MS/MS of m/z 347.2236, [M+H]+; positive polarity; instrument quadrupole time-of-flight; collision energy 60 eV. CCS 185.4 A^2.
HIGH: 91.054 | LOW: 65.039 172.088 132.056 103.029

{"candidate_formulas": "C9H25F3N10O (-0.5 ppm), C22H26N4 (+1.7 ppm), C22H31FS (+9.5 ppm), C14H27FN6O3 (+10.0 ppm); 27 CHNOPSFCl formulas within 10 ppm", "formula": "C22H26N4", "precursor_ion": "C22H27N4+", "diagnostic_ions": "91.054 = benzyl/tropylium", "smiles": "N#Cc1ccc(N2CCCC2C2CCN(Cc3ccccc3)CC2)nc1"}
